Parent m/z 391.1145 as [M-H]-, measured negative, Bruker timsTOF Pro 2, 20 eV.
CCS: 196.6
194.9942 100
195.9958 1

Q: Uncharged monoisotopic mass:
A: 392.1227
Q: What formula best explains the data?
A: C16H20ClF3N4O2
Q: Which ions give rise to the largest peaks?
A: 194.9942 C6H3ClF3N2-
Q: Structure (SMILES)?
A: CNC(=O)C1CCCCN1C(=O)CCNc1ncc(C(F)(F)F)cc1Cl
